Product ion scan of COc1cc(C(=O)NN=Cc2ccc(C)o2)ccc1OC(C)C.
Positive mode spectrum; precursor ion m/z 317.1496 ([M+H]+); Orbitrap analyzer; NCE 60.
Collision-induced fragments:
53.038 <9> 65.038 <3> 67.054 <4> 95.049 <4> 108.044 <23> 109.052 <5> 116.049 <4> 141.054 <6> 151.039 <100> 151.050 <19>
